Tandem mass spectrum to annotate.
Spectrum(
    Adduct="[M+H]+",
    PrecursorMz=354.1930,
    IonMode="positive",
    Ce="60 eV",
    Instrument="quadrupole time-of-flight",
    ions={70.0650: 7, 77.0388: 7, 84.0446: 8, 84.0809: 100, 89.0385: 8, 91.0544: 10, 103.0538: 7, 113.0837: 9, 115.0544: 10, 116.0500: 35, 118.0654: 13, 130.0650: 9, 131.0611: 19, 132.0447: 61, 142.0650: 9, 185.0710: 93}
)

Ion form [M+H]+; neutral M computed as 354.1930 - 1.0073 = 353.1857.
35 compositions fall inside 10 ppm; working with C19H23N5O2 (+1.6 ppm; RDBE 11).
Going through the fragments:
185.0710 C11H9N2O+, loss of C8H15N3O
142.0650 C10H8N+, loss of C9H16N4O2
131.0611 C8H7N2+, loss of C11H17N3O2
91.0544 C7H7+, loss of C12H17N5O2; benzyl/tropylium
89.0385 C7H5+, loss of C12H19N5O2
84.0809 C5H10N+, loss of C14H14N4O2
84.0446 C4H6NO+, loss of C15H18N4O
77.0388 C6H5+, loss of C13H19N5O2; phenyl
70.0650 C4H8N+, loss of C15H16N4O2
These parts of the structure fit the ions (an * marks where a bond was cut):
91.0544 *Cc1cccc(*)c1
89.0385 *Cc1cccc(*)c1
84.0809 *CN(C)CC(*)C
84.0446 *OC(C)CN(*)C
Answer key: (2R,6R)-2,4-dimethyl-6-(3-{3-[(2-methyl-1H-imidazol-1-yl)methyl]phenyl}-1,2,4-oxadiazol-5-yl)morpholine (C19H23N5O2); SMILES Cc1nccn1Cc1cccc(-c2noc(C3CN(C)CC(C)O3)n2)c1
